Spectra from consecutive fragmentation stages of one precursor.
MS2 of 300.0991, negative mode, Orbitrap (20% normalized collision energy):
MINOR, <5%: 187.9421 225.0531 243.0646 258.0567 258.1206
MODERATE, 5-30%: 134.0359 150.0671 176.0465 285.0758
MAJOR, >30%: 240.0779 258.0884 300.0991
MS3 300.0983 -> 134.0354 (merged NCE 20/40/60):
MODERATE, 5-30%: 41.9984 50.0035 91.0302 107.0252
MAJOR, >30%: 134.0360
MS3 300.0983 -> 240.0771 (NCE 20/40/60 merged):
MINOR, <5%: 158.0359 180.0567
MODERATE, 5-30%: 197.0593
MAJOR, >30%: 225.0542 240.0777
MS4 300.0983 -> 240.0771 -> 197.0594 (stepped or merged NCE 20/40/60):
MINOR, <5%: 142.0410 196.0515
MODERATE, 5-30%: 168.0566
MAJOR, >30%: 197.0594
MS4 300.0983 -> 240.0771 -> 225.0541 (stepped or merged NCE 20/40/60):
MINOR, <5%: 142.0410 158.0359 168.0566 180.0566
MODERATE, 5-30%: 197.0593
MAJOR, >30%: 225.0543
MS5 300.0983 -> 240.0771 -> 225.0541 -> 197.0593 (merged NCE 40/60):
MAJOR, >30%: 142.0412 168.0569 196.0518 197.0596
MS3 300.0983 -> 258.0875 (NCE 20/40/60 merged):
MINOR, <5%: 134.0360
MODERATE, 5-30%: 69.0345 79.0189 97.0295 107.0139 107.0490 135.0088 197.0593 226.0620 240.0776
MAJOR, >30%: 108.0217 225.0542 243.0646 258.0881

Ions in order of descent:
C15H14N3O4- -(C2H4O2)-> C13H10N3O2- -(C2H3O)-> C11H7N3O-
C15H14N3O4- -(C2H4O2)-> C13H10N3O2- -(CH3)-> C12H7N3O2- -(CO)-> C11H7N3O-
C15H14N3O4- -(C2H2O)-> C13H12N3O3-
Precursor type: [M-H]-
Identify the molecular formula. C15H15N3O4
Elucidated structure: c1cc(OC)cc(C(N)=O)c1Oc1ncccc1NC(C)=O
